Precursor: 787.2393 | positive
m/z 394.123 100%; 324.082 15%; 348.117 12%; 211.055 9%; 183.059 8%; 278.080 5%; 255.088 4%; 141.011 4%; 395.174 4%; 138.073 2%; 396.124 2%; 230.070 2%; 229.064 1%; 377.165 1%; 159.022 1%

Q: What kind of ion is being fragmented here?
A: [2M+H]+
Q: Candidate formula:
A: C18H20FN3O4S
Q: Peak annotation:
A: 394.123 C18H21FN3O4S+
Q: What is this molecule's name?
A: 3-(4-fluorophenyl)-2-{2-[2-(2-methylpropanamido)-1,3-thiazol-4-yl]acetamido}propanoic acid
Q: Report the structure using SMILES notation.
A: CC(C)C(=O)Nc1nc(CC(=O)NC(Cc2ccc(F)cc2)C(=O)O)cs1
Q: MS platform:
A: Bruker timsTOF Pro 2
Q: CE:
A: 20/40/60 eV combined
Q: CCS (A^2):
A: 264.2
